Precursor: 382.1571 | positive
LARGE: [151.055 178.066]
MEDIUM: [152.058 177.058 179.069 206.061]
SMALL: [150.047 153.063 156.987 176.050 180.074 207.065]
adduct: [M+H]+
formula: C24H19N3O2
fragments: 178.066 C13H8N+, 177.058 C13H7N+, 151.055 C12H7+
smiles: N#Cc1ccccc1-c1ccccc1C(=O)Nc1ccc(N2CCCC2=O)cc1
instrument: Bruker timsTOF Pro 2
collision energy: 60 eV
ccs: 186.0
